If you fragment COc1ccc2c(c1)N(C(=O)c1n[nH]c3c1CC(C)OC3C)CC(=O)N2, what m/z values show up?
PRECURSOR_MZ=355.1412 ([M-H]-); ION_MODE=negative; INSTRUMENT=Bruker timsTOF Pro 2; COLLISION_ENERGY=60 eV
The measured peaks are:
91.019 0.048 "C6H3O-" / 107.062 0.088 "C6H7N2-" / 118.029 0.113 "C7H4NO-" / 119.026 0.371 "C6H3N2O-" / 132.033 0.258 "C7H4N2O-" / 133.040 0.163 "C7H5N2O-" / 134.025 0.443 "C7H4NO2-" / 147.020 0.621 "C7H3N2O2-" / 159.021 0.074 "C8H3N2O2-" / 160.028 0.496 "C8H4N2O2-" / 161.035 1.000 "C8H5N2O2-" / 162.043 0.360 "C8H6N2O2-"
